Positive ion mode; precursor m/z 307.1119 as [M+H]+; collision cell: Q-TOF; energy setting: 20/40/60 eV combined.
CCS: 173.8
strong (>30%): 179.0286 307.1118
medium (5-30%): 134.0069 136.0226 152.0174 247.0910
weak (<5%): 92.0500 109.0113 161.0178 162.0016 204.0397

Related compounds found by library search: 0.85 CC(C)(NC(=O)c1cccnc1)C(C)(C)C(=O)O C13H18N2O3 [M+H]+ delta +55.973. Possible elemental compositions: C15H18N2O3S (+2.6 ppm), C13H20FO5P (+4.5 ppm), C10H16F2N6OS (-9.2 ppm); 53 CHNOPSFCl formulas within 10 ppm. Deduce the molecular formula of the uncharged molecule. C15H18N2O3S. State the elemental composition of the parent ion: C15H19N2O3S+. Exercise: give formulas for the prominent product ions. 247.0910 C13H15N2OS+; 179.0286 C8H7N2OS+; 162.0016 C8H4NOS+; 136.0226 C7H6NS+; 134.0069 C7H4NS+. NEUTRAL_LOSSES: C2H4O2 (acetic acid) to 247.0910. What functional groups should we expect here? carboxylic acid; amide; pyridine; thiophene. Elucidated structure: O=C(O)CC(C)(NC(=O)c1cnc2ccsc2c1)C(C)C.
